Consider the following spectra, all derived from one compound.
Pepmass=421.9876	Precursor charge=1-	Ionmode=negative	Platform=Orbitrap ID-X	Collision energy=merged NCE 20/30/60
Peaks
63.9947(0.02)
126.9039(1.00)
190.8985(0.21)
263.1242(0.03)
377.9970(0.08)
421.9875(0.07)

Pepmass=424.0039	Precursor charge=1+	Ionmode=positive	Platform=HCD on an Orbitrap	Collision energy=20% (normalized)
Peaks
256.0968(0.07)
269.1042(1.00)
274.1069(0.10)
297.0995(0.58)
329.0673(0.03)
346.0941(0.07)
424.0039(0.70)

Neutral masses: 422.9949 from 421.9876 as [M-H]-, 422.9966 from 424.0039 as [M+H]+.
FORMULA: C17H14INO4
FRAGMENTS: from the [M-H]- precursor, 377.9970 C16H13INO2-, 126.9039 I-
SMILES: CC(C)c1cc2oc(=O)c(I)c(O)c2c(=O)n1-c1ccccc1
